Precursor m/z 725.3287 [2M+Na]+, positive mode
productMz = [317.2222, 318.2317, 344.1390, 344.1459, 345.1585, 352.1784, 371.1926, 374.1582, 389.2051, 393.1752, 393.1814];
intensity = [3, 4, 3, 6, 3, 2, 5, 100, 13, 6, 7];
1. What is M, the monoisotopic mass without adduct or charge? 351.1695
2. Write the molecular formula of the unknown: C19H21N5O2
3. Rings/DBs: 12
4. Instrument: Bruker timsTOF Pro 2
5. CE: 20 eV
6. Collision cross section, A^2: 260.7
